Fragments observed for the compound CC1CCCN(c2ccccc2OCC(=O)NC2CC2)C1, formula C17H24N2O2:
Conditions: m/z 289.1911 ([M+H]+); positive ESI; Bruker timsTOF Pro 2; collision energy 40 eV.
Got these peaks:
106.0653:6[C7H8N+] 107.0495:9[C7H7O+] 120.0448:29[C7H6NO+] 122.0604:18[C7H8NO+] 134.0603:67[C8H8NO+] 136.0761:29[C8H10NO+] 144.0810:7[C10H10N+] 147.0682:9[C9H9NO+] 148.0759:18[C9H10NO+] 150.0553:8[C8H8NO2+] 160.0760:10[C10H10NO+] 161.0835:9[C10H11NO+] 162.0556:11[C9H8NO2+] 162.0916:39[C10H12NO+] 174.0915:7[C11H12NO+] 176.1073:32[C11H14NO+] 188.1073:24[C12H14NO+] 190.1229:100[C12H16NO+] 192.1378:9[C12H18NO+] 204.1385:59[C13H18NO+]
